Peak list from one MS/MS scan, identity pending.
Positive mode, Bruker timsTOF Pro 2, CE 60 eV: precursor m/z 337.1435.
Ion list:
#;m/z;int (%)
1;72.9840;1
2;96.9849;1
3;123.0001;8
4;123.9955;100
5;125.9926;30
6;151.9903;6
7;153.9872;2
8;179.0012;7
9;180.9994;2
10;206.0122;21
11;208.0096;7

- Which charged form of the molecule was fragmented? [M+H]+
- Which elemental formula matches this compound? C16H21ClN4O2
- Report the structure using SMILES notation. CCC(NC(=O)c1cc(Cl)ccc1-n1cncn1)C(O)C(C)C
